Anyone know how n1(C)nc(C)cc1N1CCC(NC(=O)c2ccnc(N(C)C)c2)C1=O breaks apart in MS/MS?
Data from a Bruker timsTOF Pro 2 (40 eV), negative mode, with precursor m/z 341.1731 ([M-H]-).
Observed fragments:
103.0380	2
110.0719	5	C5H8N3-
121.0779	69	C7H9N2-
163.0876	25	C9H11N2O-
174.0667	2	C9H8N3O-
175.0745	2
190.0984	100	C10H12N3O-
